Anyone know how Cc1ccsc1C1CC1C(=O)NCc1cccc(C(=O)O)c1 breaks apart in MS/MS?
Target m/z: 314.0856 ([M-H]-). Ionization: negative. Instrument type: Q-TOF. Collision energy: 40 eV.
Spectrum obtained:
m/z,intensidade (%),atribuição
131.048,12,
135.029,60,C8H7S-
137.043,100,C8H9S-
179.042,9,C9H9NOS-
Collision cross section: 194.7
